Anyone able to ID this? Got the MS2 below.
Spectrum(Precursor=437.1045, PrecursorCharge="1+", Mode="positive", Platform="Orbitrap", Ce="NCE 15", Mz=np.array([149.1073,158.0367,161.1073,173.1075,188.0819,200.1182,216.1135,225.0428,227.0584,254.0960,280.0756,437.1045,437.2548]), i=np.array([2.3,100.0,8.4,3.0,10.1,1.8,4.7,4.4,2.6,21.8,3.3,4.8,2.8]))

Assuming [M+H]+, subtracting the adduct gives 437.1045 - 1.0073 = 436.0972 Da for the neutral.
Elemental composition C19H21ClN4O4S (0.0 ppm, RDBE 11), picked from 154 formulas within 5 ppm.
Reading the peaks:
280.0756 C12H14N3O3S+, loss of C7H8ClNO
254.0960 C11H16N3O2S+, loss of C8H6ClNO2
225.0428 C10H10ClN2O2+, loss of C9H12N2O2S
216.1135 C12H14N3O+, loss of C7H8ClNO3S
188.0819 C10H10N3O+, loss of C9H12ClNO3S
161.1073 C10H13N2+, loss of C9H9ClN2O4S
158.0367 C7H9ClNO+, loss of C12H13N3O3S
Annotation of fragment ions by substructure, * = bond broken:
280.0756 *C(=O)NCCN1c2ccccc2N(C2CC2)S1(=O)=O
254.0960 *NCCN1c2ccccc2N(C2CC2)S1(=O)=O
225.0428 *CCNC(=O)Nc1cc(Cl)ccc1OC
158.0367 *Nc1cc(Cl)ccc1OC
Structure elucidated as COc1ccc(Cl)cc1NC(=O)NCCN1c2ccccc2N(C2CC2)S1(=O)=O; its formula is C19H21ClN4O4S.
